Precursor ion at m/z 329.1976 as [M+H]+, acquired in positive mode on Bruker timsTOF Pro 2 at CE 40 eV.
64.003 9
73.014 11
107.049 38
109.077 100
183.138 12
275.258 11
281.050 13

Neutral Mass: 328.1899
Formula: C18H24N4O2
Smiles: c1cc(C2CC2NC(=O)NC(C)c2cnn(C)c2)ccc1OCC
